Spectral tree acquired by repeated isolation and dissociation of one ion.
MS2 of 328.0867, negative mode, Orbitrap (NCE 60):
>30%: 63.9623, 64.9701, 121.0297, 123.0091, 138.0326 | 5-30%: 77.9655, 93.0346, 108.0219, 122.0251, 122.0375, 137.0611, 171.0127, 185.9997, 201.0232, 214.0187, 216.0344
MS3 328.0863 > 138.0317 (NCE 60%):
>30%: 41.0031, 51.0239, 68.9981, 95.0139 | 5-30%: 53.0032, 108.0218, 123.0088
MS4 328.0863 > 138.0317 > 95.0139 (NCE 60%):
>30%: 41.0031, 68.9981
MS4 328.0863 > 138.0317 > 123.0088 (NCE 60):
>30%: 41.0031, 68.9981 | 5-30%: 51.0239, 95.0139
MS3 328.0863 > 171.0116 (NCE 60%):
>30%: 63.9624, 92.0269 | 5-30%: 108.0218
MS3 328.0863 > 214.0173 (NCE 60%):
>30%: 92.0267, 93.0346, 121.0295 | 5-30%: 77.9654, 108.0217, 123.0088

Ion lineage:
C14H18NO6S- -(C7H11NO3)-> C7H7O3S-
C14H18NO6S- -(C6H10O2)-> C8H8NO4S-
Which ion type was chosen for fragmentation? [M-H]-
Assigned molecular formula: C14H19NO6S
Which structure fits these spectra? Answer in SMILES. c1(S(=O)(=O)N2CCC(C(=O)O)CC2)ccc(OC)cc1OC
